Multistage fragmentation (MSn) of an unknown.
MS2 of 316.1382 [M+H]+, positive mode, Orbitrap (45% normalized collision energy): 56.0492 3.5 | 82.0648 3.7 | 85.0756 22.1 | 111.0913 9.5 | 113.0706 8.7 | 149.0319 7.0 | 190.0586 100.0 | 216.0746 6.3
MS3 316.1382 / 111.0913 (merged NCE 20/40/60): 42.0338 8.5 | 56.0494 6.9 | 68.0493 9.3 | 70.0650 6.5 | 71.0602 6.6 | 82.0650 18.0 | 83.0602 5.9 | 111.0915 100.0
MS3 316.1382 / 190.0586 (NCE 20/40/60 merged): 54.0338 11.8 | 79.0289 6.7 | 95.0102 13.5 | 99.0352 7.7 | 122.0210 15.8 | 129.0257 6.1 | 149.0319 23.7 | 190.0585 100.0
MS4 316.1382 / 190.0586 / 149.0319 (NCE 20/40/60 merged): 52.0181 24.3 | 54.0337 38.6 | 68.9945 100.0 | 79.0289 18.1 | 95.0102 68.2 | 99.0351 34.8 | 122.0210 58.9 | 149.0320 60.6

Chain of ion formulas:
C13H17F3N5O+, minus C7H6F3N3O gives C6H11N2+
C13H17F3N5O+, minus C6H10N2O gives C7H7F3N3+, minus C2H3N gives C5H4F3N2+
formula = C13H16F3N5O
smiles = n1c(C(F)(F)F)cc(N2CC(N3CCNC(=O)C3)C2)nc1C
